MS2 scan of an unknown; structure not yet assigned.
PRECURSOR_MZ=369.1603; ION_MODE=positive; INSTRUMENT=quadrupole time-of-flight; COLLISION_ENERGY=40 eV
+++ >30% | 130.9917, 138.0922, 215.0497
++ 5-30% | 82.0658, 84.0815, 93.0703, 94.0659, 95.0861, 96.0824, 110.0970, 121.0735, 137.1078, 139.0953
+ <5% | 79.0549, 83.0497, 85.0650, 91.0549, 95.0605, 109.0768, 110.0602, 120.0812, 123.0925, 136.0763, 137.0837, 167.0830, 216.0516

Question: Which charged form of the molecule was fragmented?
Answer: [M+H]+
Question: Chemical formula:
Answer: C16H24N4O4S
Question: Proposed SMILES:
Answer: O=C1CCC(NS(=O)(=O)c2cnn(C3CCOCC3)c2)C2(CCC2)N1
